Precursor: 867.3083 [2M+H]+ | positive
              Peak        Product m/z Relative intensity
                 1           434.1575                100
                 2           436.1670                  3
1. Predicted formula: C21H27N3O3S2
2. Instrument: Bruker timsTOF Pro 2
3. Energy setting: 40 eV
4. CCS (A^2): 282.4
